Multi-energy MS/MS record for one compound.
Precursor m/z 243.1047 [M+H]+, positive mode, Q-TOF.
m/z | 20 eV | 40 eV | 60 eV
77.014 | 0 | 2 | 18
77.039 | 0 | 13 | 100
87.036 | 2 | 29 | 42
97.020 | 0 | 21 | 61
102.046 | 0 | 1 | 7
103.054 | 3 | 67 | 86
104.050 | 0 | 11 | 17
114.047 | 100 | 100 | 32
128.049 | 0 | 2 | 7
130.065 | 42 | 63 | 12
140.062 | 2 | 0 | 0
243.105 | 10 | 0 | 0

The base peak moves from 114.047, C4H5FN3+, at the lowest energy to 77.039, C6H5+, at the highest.
fragments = 130.065 C9H8N+, 114.047 C4H5FN3+, 104.050 C7H6N+, 103.054 C8H7+, 97.020 C4H2FN2+, 77.039 C6H5+, 77.014 C4HN2+
formula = C13H11FN4
smiles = CC(Nc1ncc(F)cn1)c1ccc(C#N)cc1
